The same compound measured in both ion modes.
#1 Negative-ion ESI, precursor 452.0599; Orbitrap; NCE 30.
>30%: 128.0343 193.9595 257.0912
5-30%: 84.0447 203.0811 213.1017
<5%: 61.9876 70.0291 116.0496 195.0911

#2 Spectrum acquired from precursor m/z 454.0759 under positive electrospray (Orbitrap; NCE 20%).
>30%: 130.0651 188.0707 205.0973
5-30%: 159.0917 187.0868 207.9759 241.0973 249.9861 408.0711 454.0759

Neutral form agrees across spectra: 453.0672 from 452.0599 as [M-H]-, 453.0686 from 454.0759 as [M+H]+.
1. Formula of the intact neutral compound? C22H20BrN3O3
2. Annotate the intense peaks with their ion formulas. from the [M-H]- precursor, 257.0912 C14H13N2O3-; 213.1017 C13H13N2O-; 203.0811 C11H11N2O2-; 193.9595 C8H5BrN-; 128.0343 C5H6NO3-
3. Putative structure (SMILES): O=C(CCn1ccc2ccc(Br)cc21)NC(Cc1c[nH]c2ccccc12)C(=O)O
